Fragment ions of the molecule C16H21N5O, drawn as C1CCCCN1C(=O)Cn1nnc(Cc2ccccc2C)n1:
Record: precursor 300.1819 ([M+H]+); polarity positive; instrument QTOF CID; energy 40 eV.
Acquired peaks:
# ≤ 5 %
112.077 [C6H10NO+]
# 5–30 %
103.055 [C8H7+] 105.070 [C8H9+] 126.092 [C7H12NO+] 130.066
# > 30 %
84.081 [C5H10N+] 98.097 [C6H12N+]
